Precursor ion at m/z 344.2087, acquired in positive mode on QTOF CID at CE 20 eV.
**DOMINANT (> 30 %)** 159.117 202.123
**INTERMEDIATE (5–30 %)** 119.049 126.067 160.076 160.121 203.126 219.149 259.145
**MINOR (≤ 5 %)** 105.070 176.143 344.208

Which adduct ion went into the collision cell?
[M+H]+
Exact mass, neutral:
343.2008
Can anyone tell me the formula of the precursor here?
C18H26N5O2+
Which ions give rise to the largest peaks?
202.123 C13H16NO+, 160.076 C10H10NO+, 159.117 C12H15+
Which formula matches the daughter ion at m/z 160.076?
C10H10NO+
Neutral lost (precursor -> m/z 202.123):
C5H10N4O
Molecular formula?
C18H25N5O2
How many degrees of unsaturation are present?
9
Which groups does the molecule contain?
aniline nitrogen; urea; benzene ring; pyrrolidine
Proper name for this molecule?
N-{[3-(dimethylamino)-1,2,4-oxadiazol-5-yl]methyl}-2-methyl-4-(4-methylphenyl)pyrrolidine-1-carboxamide
Elucidated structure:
CN(C)c1noc(CNC(=O)N2CC(c3ccc(C)cc3)CC2C)n1
